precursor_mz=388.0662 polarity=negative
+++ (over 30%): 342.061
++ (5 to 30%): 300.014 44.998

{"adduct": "[M+HCOO]-", "formula": "C17H18BrN3", "precursor_ion": "C18H19BrN3O2-", "fragments": "342.061 C17H17BrN3-, 300.014 C14H11BrN3-", "neutral_losses": "CH2O2 (formic acid from the adduct) to 342.061", "smiles": "CC(C)n1c(NCc2ccc(Br)cc2)nc2ccccc21", "name": "N-[(4-BROMOPHENYL)METHYL]-1-(PROPAN-2-YL)-1H-1,3-BENZODIAZOL-2-AMINE", "instrument": "Orbitrap ID-X", "collision_energy": "NCE 20%"}
